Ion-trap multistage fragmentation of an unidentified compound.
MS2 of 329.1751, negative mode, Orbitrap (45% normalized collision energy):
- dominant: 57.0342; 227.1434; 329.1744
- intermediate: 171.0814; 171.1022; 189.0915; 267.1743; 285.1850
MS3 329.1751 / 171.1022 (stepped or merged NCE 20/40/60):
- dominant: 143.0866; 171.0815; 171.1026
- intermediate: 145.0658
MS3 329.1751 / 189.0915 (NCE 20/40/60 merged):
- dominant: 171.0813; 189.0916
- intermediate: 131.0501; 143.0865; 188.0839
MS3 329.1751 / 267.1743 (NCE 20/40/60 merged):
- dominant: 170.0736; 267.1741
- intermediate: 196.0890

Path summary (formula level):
C20H25O4-, minus C11H10O gives C9H15O3-
C20H25O4-, minus C8H12O2 gives C12H13O2-
C20H25O4-, minus CH2O3 gives C19H23O-
Q: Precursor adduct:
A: [M-H]-
Q: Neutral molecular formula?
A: C20H26O4
Q: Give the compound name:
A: 15-Hydroxy-7-oxodehydroabietic acid
Q: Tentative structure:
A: CC(C)(O)c1ccc2c(c1)C(=O)CC1C(C)(C(=O)O)CCCC21C
